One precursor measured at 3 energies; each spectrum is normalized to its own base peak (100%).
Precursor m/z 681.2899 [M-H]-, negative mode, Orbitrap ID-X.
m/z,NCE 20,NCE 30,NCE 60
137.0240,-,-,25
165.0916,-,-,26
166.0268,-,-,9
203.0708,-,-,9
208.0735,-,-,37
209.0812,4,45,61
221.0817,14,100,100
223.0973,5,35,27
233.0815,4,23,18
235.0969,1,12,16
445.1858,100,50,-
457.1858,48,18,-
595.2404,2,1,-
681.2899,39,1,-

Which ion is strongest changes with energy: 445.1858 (C24H29O8-) at the low end, 221.0817 (C12H13O4-) at the high end.
Label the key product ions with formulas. 457.1858 C25H29O8-, 445.1858 C24H29O8-, 235.0969 C13H15O4-, 233.0815 C13H13O4-, 223.0973 C12H15O4-, 221.0817 C12H13O4-, 209.0812 C11H13O4-, 208.0735 C11H12O4-
Proposed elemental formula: C37H46O12
Class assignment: Phenylpropanoids and polyketides > Diarylheptanoids > Linear diarylheptanoids
Structure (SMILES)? CCCC(=O)c1c(O)c(Cc2c(O)c(Cc3c(O)c(C)c(OC)c(C(=O)CCC)c3O)c(O)c(C(=O)C(C)CC)c2O)c(O)c(C)c1OC
What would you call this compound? Agrimol B
